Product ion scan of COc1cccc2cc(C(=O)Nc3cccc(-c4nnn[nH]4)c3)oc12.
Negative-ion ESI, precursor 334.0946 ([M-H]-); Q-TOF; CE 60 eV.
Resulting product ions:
strong (>30%): 104.027 132.022 206.062 234.057
medium (5-30%): 77.040 114.035 142.031 147.047 158.025 191.049 205.054 218.062 219.045 233.050
weak (<5%): 103.043 262.050
CCS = 187.6
